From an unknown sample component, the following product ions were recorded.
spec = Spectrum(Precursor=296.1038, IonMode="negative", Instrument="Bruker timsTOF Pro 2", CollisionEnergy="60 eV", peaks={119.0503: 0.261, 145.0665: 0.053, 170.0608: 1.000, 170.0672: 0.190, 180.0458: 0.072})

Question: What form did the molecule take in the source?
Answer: [M-H]-
Question: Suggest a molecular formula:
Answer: C16H15N3O3
Question: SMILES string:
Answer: CNC(=O)c1cnc(C=Cc2ccc3c(c2)CCO3)[nH]c1=O
